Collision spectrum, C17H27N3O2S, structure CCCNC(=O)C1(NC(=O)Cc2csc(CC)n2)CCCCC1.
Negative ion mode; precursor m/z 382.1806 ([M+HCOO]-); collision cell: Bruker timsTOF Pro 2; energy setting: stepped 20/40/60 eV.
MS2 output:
MZ: 336.174,183.149,209.129
Rel. Int.: 1.00,0.47,0.29
annotation: C17H26N3O2S-,C10H19N2O-,C11H17N2O2-
